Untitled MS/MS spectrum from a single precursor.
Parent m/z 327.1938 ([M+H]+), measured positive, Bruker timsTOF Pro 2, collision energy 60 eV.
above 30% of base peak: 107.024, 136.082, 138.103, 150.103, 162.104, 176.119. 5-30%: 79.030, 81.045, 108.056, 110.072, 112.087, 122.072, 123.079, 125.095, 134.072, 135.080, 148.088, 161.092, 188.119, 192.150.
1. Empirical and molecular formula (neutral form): C17H22N6O
2. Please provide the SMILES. CC(C)c1n[nH]c(C2CN(C(=O)c3cccnn3)CC2C2CC2)n1
3. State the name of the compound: 3-[(3R,4R)-3-cyclopropyl-4-[3-(propan-2-yl)-1H-1,2,4-triazol-5-yl]pyrrolidine-1-carbonyl]pyridazine
